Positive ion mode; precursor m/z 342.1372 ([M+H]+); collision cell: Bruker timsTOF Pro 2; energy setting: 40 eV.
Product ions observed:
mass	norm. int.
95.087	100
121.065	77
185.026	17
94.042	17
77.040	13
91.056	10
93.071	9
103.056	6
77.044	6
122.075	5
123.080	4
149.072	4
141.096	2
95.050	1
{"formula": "C16H23NO5S", "smiles": "O=C(O)C1CCC(CNS(=O)(=O)c2cccc(OCC)c2)CC1", "name": "(1r,4r)-4-[(3-ethoxybenzenesulfonamido)methyl]cyclohexane-1-carboxylic acid"}
